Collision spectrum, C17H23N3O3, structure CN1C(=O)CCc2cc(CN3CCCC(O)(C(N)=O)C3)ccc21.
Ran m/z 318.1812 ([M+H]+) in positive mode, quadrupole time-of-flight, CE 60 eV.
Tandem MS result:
| m/z | abundance |
| ---: | ---: |
| 174.092 | 28 |
| 146.097 | 100 |
| 145.089 | 15 |
| 144.081 | 10 |
| 132.080 | 6 |
| 131.073 | 10 |
| 130.066 | 18 |
